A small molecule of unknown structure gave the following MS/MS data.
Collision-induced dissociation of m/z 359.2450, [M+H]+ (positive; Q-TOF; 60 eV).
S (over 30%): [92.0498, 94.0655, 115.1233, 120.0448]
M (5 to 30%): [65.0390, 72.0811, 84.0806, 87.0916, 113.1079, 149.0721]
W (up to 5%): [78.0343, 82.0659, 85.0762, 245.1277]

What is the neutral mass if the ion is [M+H]+? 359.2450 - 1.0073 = 358.2377 Da.
Accurate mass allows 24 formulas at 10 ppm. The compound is C20H30N4O2 (+2.4 ppm, 8 rings plus double bonds).
The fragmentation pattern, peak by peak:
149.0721 C8H9N2O+, loss of C12H22N2O
120.0448 C7H6NO+, loss of C13H25N3O
115.1233 C6H15N2+, loss of C14H16N2O2
113.1079 C6H13N2+, loss of C14H18N2O2
94.0655 C6H8N+, loss of C14H23N3O2
92.0498 C6H6N+, loss of C14H25N3O2
87.0916 C4H11N2+, loss of C16H20N2O2
72.0811 C4H10N+, loss of C16H21N3O2
65.0390 C5H5+, loss of C15H26N4O2
Proposed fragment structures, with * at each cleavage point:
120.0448 *C(=O)c1ccnc(C)c1
115.1233 *N1CCN(CC)CC1
113.1079 *N1CCN(CC)CC1
94.0655 *c1ccnc(C)c1
Thus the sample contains 1-(4-ethylpiperazin-1-yl)-2-[1-(2-methylpyridine-4-carbonyl)piperidin-4-yl]ethan-1-one (C20H30N4O2), drawn as CCN1CCN(C(=O)CC2CCN(C(=O)c3ccnc(C)c3)CC2)CC1.
